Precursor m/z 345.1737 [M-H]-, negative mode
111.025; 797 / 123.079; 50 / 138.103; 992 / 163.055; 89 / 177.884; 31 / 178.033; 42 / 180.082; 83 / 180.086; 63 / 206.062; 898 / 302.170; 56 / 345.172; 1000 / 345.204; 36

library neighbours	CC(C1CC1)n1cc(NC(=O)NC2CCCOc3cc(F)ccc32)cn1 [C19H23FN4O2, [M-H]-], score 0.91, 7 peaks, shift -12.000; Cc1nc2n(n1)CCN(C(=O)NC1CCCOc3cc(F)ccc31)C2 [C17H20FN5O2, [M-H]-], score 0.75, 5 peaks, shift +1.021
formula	C18H23FN4O2
fragments	302.170 C17H21FN3O-; 206.062 C11H9FNO2-; 178.033 C9H5FNO2-; 138.103 C7H12N3-; 111.025 C6H4FO-
smiles	CC(C)c1nn(C)cc1NC(=O)NC1CCCOc2cc(F)ccc21
instrument	Bruker timsTOF Pro 2
collision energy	20 eV
ccs	191.1
